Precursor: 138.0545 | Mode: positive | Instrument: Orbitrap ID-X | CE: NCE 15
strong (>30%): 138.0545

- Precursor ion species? [M+H]+
- Write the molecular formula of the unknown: C7H7NO2
